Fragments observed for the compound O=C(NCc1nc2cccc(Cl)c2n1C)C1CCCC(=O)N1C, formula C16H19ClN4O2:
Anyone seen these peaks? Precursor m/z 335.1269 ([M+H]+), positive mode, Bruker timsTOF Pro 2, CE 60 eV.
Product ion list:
[82.0654,106] (C5H8N+)
[84.0810,930] (C5H10N+)
[112.0764,1000] (C6H10NO+)
[116.0501,134] (C8H6N+)
[143.0613,90]
[144.0674,93]
[179.0373,637] (C9H8ClN2+)
